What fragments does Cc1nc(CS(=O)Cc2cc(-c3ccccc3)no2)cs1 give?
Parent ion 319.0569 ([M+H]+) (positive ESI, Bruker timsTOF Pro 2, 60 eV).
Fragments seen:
[70.9958 | 27; 112.0221 | 9; 113.0299 | 100]
CCS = 165.0
